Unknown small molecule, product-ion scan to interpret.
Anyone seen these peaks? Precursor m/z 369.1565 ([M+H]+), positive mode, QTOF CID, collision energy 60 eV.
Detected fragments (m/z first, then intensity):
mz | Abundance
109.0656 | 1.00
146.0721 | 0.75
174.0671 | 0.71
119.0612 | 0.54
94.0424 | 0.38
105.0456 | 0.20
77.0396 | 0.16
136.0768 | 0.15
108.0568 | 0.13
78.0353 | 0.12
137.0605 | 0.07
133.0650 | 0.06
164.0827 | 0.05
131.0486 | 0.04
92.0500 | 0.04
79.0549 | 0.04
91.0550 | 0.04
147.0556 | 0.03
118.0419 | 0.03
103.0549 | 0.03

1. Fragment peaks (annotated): 174.0671 C9H8N3O+; 146.0721 C8H8N3+; 136.0768 C8H10NO+; 109.0656 C7H9O+; 77.0396 C6H5+
2. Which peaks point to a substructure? 91.0550 = benzyl/tropylium; 77.0396 = phenyl
3. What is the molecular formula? C19H20N4O4
4. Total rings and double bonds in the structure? 12
5. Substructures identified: carboxylic acid, amide, methoxy, benzene ring, pyrazole, pyrimidine
6. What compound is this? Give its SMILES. COc1cccc(C(CC(=O)O)NC(=O)c2cnc3cc(C)nn3c2C)c1
